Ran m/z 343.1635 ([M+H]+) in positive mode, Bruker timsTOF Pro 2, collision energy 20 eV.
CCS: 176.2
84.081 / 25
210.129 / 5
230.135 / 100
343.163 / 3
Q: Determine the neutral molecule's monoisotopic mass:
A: 342.1555
Q: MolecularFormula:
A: C17H21F3N2O2
Q: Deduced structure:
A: O=C(C1CCCC(F)(F)C1)N1CCCC(Oc2ncccc2F)C1
